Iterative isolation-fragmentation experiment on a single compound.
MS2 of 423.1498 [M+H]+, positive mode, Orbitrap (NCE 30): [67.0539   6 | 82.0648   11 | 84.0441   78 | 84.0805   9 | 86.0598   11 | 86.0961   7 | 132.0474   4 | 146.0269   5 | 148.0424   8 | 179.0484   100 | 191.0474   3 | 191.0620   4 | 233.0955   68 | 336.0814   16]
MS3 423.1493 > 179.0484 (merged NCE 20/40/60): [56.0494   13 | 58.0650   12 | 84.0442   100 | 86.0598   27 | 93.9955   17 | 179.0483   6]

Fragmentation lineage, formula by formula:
C19H24FN4O4S+ -(C14H13FN2O)-> C5H11N2O3S+
FORMULA: C19H23FN4O4S
SMILES: O=S(=O)(N1CCOCC1)N1CCC(COc2ccc(-c3cccc(F)c3)nn2)C1
